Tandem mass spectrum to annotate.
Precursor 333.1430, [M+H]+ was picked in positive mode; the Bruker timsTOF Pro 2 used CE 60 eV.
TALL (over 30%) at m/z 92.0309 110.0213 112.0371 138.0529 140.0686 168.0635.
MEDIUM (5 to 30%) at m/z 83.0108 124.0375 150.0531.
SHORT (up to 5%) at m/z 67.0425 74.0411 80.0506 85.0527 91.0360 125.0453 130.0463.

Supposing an [M+H]+ ion, M works out to 333.1430 - 1.0073 = 332.1357 Da.
Mass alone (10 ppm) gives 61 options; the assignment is C15H19F3N2O3, error +2.8 ppm, RDBE 6.
Working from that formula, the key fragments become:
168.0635 C6H9F3NO+, loss of C9H11NO2
150.0531 C6H7F3N+, loss of C9H13NO3
140.0686 C5H9F3N+, loss of C10H11NO3
138.0529 C5H7F3N+, loss of C10H13NO3
112.0371 C3H5F3N+, loss of C12H15NO3
110.0213 C3H3F3N+, loss of C12H17NO3
92.0309 C3H4F2N+, loss of C12H16FNO3
Cleaved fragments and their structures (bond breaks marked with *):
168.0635 *C1COCCN1CC(F)(F)F
112.0371 *CN(*)CC(F)(F)F
110.0213 *CN(*)CC(F)(F)F
Compound: FC(F)(F)CN1CCOCC1C(=O)Nc1cc(CC)ccc1O; Formula: C15H19F3N2O3
